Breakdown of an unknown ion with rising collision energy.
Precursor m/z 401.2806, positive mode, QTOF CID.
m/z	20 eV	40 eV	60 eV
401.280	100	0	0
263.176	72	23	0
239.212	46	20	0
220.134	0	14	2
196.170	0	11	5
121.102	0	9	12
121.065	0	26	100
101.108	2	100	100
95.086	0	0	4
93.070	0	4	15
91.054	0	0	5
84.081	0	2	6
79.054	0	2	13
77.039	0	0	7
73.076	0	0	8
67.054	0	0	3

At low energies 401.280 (C24H37N2O3+) dominates the spectrum; 121.065 (C8H9O+) does so at high energies.
Q: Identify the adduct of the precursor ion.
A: [M+H]+
Q: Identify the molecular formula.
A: C24H36N2O3
Q: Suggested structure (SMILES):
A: COc1ccc(CCC(=O)N2CCCN(C(=O)CCC3CCCCC3)CC2)cc1
